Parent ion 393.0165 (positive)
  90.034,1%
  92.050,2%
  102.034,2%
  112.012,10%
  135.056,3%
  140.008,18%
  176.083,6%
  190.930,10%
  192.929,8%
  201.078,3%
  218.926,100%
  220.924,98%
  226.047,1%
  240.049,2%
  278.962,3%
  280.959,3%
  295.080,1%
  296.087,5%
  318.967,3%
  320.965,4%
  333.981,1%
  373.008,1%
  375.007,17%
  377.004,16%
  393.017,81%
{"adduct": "[M+H]+", "formula": "C16H11BrF2N4O", "fragments": "375.007 C16H10BrF2N4+, 296.087 C16H10F2N4+, 218.926 C7H2BrF2O+, 190.930 C6H2BrF2+, 112.012 C6H2F2+", "rdbe": "12", "smiles": "Cc1nc(NC(=O)c2c(F)cc(Br)cc2F)n(-c2ccccc2)n1", "instrument": "Bruker timsTOF Pro 2", "collision_energy": "stepped 20/40/60 eV", "ccs": "177.6"}
